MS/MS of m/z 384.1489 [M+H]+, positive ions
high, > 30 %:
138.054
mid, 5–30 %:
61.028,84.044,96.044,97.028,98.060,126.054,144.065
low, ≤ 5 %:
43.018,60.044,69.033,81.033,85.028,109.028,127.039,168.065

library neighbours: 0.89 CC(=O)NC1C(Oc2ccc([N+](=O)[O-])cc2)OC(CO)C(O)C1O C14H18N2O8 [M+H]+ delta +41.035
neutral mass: 383.1428
candidate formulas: C13H27Cl2N7S (-2.5 ppm), C15H27Cl2F4NO (+2.7 ppm), C14H25NO11 (-3.0 ppm), C12H24F3NO9 (+3.4 ppm), C10H22ClN9O5 (-4.2 ppm); 50 CHNOPSFCl formulas within 5 ppm
formula: C14H25NO11
fragments: 144.065 C6H10NO3+; 138.054 C7H8NO2+; 126.054 C6H8NO2+; 98.060 C5H8NO+; 97.028 C5H5O2+; 96.044 C5H6NO+; 84.044 C4H6NO+; 61.028 C2H5O2+
rdbe: 3
smiles: CC(=O)NC1C(O)OC(CO)C(OC2OC(CO)C(O)C(O)C2O)C1O
name: N-acetyllactosamine
instrument: Orbitrap ID-X
collision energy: NCE 60%
